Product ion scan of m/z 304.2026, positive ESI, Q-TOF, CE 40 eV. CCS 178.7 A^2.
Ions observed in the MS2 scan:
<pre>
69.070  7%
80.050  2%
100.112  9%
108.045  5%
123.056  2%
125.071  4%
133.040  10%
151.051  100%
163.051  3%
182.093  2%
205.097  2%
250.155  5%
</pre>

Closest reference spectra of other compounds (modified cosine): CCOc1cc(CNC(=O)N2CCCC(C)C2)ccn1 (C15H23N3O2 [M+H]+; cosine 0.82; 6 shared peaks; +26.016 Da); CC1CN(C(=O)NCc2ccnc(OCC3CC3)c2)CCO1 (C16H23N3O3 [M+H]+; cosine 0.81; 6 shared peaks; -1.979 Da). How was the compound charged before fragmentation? [M+H]+. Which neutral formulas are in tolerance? C10H25N9S (-0.1 ppm), C17H25N3O2 (+2.1 ppm), C15H30NO3P (-3.3 ppm), C16H30ClNO2 (-3.9 ppm), C14H29N3O2S (-9.0 ppm); 10 CHNOPSFCl formulas within 10 ppm. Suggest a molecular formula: C17H25N3O2. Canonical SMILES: CN(CC1CCC1)C(=O)NCc1ccnc(OCC2CC2)c1. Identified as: 3-(cyclobutylmethyl)-1-{[2-(cyclopropylmethoxy)pyridin-4-yl]methyl}-3-methylurea.
